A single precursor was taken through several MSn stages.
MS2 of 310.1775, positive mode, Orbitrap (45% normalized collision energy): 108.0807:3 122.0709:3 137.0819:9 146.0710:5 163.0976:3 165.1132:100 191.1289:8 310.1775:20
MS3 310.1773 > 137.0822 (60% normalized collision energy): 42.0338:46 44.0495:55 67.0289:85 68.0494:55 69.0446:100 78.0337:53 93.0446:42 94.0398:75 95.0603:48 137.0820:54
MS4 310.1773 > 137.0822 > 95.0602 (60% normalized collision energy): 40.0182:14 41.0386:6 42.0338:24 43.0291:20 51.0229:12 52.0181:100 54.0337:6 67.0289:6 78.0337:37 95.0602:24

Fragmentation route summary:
C16H20N7+ -(C10H11N3)-> C6H9N4+ -(CH2N2)-> C5H7N2+
1. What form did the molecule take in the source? [M+H]+
2. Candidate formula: C16H19N7
3. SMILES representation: CCNc1ccnc(N2CCN(c3cccnc3C#N)CC2)n1
4. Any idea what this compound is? 3-{4-[4-(ethylamino)pyrimidin-2-yl]piperazin-1-yl}pyridine-2-carbonitrile
